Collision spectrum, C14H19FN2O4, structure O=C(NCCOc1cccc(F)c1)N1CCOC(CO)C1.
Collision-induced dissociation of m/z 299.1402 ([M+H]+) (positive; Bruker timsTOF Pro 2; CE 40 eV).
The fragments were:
Masse 187.1084, Int. 100 [C8H15N2O3+] | Masse 118.0868, Int. 59 [C5H12NO2+] | Masse 100.0760, Int. 40 [C5H10NO+] | Masse 88.0401, Int. 15 [C3H6NO2+] | Masse 74.0604, Int. 13 [C3H8NO+] | Masse 70.0286, Int. 11 [C3H4NO+] | Masse 113.0716, Int. 10 [C5H9N2O+] | Masse 144.0655, Int. 10 [C6H10NO3+] | Masse 82.0656, Int. 6 [C5H8N+] | Masse 86.0604, Int. 5 [C4H8NO+] | Masse 139.0557, Int. 5 [C8H8FO+] | Masse 88.0759, Int. 5 [C4H10NO+] | Masse 98.0602, Int. 4 [C5H8NO+] | Masse 169.0983, Int. 3 | Masse 114.0548, Int. 3 [C5H8NO2+] | Masse 72.0450, Int. 3 [C3H6NO+]
